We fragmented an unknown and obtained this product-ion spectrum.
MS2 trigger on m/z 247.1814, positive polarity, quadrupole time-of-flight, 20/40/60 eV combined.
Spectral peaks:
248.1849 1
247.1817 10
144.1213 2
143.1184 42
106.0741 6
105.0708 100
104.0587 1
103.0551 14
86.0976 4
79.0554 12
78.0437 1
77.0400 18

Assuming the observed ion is [M+H]+, M is 247.1814 - 1.0073 = 246.1741 Da.
Searched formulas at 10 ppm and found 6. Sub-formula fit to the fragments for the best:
C12H23FN2O2 -0.9 ppm, 36%
C15H22N2O +3.7 ppm, 95%
C8H19FN8 +10.0 ppm, 29%
Fragments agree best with C15H22N2O, which has 6 rings plus double bonds and a +3.7 ppm error.
Subformula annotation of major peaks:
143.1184 C7H15N2O+, loss of C8H8
105.0708 C8H9+, loss of C7H14N2O
103.0551 C8H7+, loss of C7H16N2O
79.0554 C6H7+, loss of C9H16N2O
77.0400 C6H5+, loss of C9H18N2O; phenyl
The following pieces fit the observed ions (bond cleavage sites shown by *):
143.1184 *N(CC1CCC1)C(=O)NC
105.0708 *C(C)c1ccccc1
103.0551 *C(C)c1ccccc1
79.0554 *c1ccccc1
Answer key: 1-(cyclobutylmethyl)-3-methyl-1-(1-phenylethyl)urea (C15H22N2O); SMILES CNC(=O)N(CC1CCC1)C(C)c1ccccc1
